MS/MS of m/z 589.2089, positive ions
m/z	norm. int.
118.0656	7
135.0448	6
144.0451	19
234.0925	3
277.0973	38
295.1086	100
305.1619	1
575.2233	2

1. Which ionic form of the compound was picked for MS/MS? [2M+H]+
2. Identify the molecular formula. C17H14N2O3
3. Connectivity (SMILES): O=C(O)c1cccc(CNC(=O)c2ccc3[nH]ccc3c2)c1
4. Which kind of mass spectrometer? Bruker timsTOF Pro 2
5. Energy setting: 20/40/60 eV combined
6. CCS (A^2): 227.9
